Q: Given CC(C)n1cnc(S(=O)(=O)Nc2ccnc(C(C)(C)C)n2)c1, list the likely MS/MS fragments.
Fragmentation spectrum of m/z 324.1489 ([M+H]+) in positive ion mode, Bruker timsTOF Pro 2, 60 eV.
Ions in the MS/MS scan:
69.0448/7;87.0013/9;94.0406/40;108.0560/4;109.0640/12;109.0762/15;119.0609/5;122.0717/41;130.9915/55;136.0875/100;137.0954/78;150.1032/12;152.1188/72;153.1034/7;173.0389/6;214.0643/6
